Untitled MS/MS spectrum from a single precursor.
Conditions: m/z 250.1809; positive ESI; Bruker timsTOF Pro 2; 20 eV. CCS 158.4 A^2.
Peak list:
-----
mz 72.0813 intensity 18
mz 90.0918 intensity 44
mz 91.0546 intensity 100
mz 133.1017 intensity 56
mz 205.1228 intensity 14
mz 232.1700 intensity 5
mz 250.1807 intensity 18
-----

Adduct [M+H]+ -> M = 250.1809 - 1.0073 = 249.1736 Da
Mass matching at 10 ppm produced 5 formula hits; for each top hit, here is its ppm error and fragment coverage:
C8H23N7S +0.2 ppm, 14%
C12H24FNO3 -1.6 ppm, 26%
C15H23NO2 +3.0 ppm, 100%
C8H20FN7O +9.2 ppm, 50%
Preferred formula C15H23NO2 -- +3.0 ppm, RDBE 5, strongest fragment support.
Diagnostic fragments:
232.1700 C15H22NO+, loss of water (H2O)
205.1228 C13H17O2+, loss of dimethylamine or ethylamine (C2H7N)
133.1017 C10H13+, loss of C5H11NO2
91.0546 C7H7+, loss of C8H17NO2; benzyl/tropylium
90.0918 C4H12NO+, loss of C11H12O
72.0813 C4H10N+, loss of C11H14O2
Annotated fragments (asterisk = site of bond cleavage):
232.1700 *CCN(CC)C(=O)C(CCC)c1ccccc1
133.1017 *C(CCC)c1ccccc1
91.0546 *C(*)c1ccccc1
90.0918 *N(CC)CCO
Pretty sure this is N(CC)(CCO)C(=O)C(CCC)c1ccccc1 - formula checks out as C15H23NO2.
